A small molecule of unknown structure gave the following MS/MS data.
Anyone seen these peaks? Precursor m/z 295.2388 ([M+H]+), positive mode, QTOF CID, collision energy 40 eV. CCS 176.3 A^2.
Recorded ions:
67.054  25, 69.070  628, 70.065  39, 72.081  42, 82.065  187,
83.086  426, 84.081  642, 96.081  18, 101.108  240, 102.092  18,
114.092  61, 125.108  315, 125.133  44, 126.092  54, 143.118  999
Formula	C17H30N2O2
Smiles	CC(=O)NCC1CCN(C(=O)C2CCC(C(C)C)CC2)C1
